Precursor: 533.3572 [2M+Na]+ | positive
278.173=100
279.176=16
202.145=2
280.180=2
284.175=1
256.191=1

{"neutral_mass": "255.1834", "formula": "C14H25NO3", "fragments": "278.173 C14H25NNaO3+", "rdbe": "3", "smiles": "CC(C)C1(CO)CCN(C(=O)COCC2CC2)C1", "instrument": "Bruker timsTOF Pro 2", "collision_energy": "40 eV", "ccs": "244.9"}
